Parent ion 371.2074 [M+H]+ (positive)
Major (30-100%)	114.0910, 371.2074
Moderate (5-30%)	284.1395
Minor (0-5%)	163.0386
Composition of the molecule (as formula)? C20H26N4O3. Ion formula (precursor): C20H27N4O3+. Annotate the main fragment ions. 284.1395 C16H18N3O2+; 114.0910 C6H12NO+. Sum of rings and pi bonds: 10. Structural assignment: n1(C)cc(C2CN(C(=O)OCCN3CCOCC3)Cc3ccccc32)cn1. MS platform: Orbitrap ID-X. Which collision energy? NCE 20%.
